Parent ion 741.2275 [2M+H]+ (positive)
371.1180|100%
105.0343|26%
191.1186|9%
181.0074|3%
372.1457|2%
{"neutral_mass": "370.1100", "formula": "C18H18N4O3S", "fragments": "191.1186 C11H15N2O+; 105.0343 C7H5O+", "name": "1-benzoyl-4-{1H-pyrrolo[2,3-b]pyridine-3-sulfonyl}piperazine", "smiles": "O=C(c1ccccc1)N1CCN(S(=O)(=O)c2c[nH]c3ncccc23)CC1", "instrument": "Bruker timsTOF Pro 2", "collision_energy": "20/40/60 eV combined", "ccs": "254.0"}
